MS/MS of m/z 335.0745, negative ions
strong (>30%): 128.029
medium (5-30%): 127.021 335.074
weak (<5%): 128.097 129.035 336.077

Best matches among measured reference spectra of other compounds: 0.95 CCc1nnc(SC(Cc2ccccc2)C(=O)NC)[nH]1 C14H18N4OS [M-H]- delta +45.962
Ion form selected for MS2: [M-H]-
State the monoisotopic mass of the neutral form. 336.0812
Formula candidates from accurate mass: C12H18ClFN4O2S (-1.6 ppm), C15H17ClN4OS (+1.8 ppm), C14H22Cl2N2OS (-3.6 ppm), C16H18ClN2O2P (+6.9 ppm), C8H13F5N6OS (+7.8 ppm); 102 CHNOPSFCl formulas within 10 ppm
Top-ranked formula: C15H17ClN4OS
Main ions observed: 128.029 C4H6N3S-
Hydrogen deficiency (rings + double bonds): 9
Molecular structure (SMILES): CCc1nnc(SC2CCCN(c3ccccc3Cl)C2=O)[nH]1
MS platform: Bruker timsTOF Pro 2
CE: 20 eV
Collision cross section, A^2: 175.4
